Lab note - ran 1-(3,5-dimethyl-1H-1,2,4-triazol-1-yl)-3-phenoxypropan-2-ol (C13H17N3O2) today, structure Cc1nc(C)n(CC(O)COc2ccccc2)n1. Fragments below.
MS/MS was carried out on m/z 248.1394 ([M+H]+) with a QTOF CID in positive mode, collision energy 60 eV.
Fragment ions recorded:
strong (>30%): 98.072 77.039
medium (5-30%): 110.072 103.055 94.042 79.055
weak (<5%): 138.103 105.071 95.049
Ion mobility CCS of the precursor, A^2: 159.5
